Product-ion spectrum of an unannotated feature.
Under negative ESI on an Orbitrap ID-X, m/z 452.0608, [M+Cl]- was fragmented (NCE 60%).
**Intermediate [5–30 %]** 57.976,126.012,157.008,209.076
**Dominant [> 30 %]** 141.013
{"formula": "C20H20ClN3O3S", "smiles": "CNC(=S)N(Cc1ccc(OC)cc1)C1CC(=O)N(c2ccc(Cl)cc2)C1=O"}
